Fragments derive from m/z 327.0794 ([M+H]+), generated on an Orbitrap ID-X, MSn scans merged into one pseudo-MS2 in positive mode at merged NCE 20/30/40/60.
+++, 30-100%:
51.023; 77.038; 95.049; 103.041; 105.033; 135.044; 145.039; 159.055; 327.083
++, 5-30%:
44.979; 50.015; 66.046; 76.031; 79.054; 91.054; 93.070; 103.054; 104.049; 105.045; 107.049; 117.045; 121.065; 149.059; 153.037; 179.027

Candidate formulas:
C17H14N2O3S (-1.2 ppm), C13H18F3O2PS (+1.2 ppm), C10H11FN8O2S (+3.5 ppm), C11H20Cl2N4OS (-4.2 ppm); 45 CHNOPSFCl formulas within 5 ppm
MolecularFormula:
C17H14N2O3S
Which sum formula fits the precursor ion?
C17H15N2O3S+
Annotate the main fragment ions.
145.039 C8H5N2O+; 135.044 C8H7O2+; 105.033 C7H5O+; 95.049 C6H7O+; 77.038 C6H5+
Annotated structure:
c1(SCC(=O)c2cc(C)ccc2O)nnc(-c2ccccc2)o1
